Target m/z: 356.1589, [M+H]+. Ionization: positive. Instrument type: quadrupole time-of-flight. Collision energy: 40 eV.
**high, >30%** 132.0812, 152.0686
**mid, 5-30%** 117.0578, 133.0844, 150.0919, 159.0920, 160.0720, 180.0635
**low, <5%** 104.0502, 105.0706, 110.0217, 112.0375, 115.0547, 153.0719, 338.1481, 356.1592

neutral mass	355.1508
precursor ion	C17H21F3N3O2+
fragments	180.0635 C7H9F3NO+; 159.0920 C10H11N2+; 152.0686 C6H9F3N+; 132.0812 C9H10N+; 117.0578 C8H7N+; 112.0375 C3H5F3N+
formula	C17H20F3N3O2
rdbe	8
groups	amide; lactam; pyridine; trifluoromethyl
smiles	O=C(NC1CCCN(CC(F)(F)F)C1=O)c1ccc2c(n1)CCCC2
